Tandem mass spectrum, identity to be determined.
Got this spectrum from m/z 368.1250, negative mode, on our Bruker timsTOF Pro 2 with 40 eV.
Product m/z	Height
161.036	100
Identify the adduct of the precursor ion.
[M-H]-
exact_mass_neutral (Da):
369.1325
Which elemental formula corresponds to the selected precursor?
C19H18N3O5-
MS2 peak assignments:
161.036 C8H5N2O2-
m/z 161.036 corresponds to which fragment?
C8H5N2O2-
Which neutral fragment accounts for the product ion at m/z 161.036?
C11H13NO3
Anyone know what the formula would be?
C19H19N3O5
Degree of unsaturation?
12
Which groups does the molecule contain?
amide; methoxy; benzene ring
Inferred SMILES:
COc1ccc(OC)c(NC(=O)CCn2[nH]c(=O)c3ccccc3c2=O)c1
